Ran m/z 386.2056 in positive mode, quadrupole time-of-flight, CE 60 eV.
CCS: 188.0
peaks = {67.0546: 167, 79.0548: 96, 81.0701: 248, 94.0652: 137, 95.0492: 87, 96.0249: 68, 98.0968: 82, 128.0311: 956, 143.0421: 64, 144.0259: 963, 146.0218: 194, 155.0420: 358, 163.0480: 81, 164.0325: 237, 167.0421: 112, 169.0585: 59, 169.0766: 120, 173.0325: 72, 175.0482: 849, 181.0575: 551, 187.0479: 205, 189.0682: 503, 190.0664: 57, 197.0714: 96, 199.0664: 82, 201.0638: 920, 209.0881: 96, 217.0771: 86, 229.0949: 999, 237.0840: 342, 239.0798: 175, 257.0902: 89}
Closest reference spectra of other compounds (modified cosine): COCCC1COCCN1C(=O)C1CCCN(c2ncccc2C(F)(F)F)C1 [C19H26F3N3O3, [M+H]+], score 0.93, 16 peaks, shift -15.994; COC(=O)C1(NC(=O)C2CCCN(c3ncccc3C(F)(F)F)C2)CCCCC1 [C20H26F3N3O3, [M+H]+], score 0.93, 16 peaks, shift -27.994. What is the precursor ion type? [M+H]+. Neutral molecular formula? C19H26F3N3O2. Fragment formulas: 229.0949 C11H12F3N2+, 201.0638 C9H8F3N2+, 128.0311 C6H4F2N+. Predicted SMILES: COC1CCCCC1NC(=O)C1CCCN(c2ncccc2C(F)(F)F)C1.
